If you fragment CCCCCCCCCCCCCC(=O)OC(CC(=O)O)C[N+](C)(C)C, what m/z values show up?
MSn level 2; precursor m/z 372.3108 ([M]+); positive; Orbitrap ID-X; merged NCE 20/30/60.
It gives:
57.0334  5 C3H5O+
57.0698  3 C4H9+
60.0806  13 C3H10N+
85.0282  100 C4H5O2+
144.1018  3 C7H14NO2+
211.2058  3 C14H27O+
313.2381  5 C18H33O4+
372.3118  22 C21H42NO4+
